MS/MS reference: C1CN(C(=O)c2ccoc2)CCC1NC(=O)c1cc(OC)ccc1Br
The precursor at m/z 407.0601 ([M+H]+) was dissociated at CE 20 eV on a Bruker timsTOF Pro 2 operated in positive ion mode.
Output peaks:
84.081 12 = C5H10N+
95.013 10 = C5H3O2+
177.103 5 = C10H13N2O+
178.087 32 = C10H12NO2+
212.955 100 = C8H6BrO2+
407.062 82 = C18H20BrN2O4+
CCS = 184.3
